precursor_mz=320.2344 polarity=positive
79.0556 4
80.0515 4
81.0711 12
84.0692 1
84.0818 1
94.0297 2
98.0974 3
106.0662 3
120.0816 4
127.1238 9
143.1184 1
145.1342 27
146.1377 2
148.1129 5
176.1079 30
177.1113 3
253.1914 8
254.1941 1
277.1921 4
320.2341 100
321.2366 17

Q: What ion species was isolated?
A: [M+H]+
Q: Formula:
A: C18H29N3O2
Q: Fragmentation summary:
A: 277.1921 C16H25N2O2+, 253.1914 C14H25N2O2+, 176.1079 C11H14NO+, 148.1129 C10H14N+, 145.1342 C7H17N2O+, 127.1238 C7H15N2+, 120.0816 C8H10N+, 81.0711 C6H9+
Q: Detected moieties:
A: amide, alcohol, tertiary amine, piperazine
Q: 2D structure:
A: CC(O)CN1CCN(C(=O)C2CCC(n3cccc3)CC2)CC1
Q: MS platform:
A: Bruker timsTOF Pro 2
Q: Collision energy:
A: 20/40/60 eV combined
Q: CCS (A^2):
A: 183.8
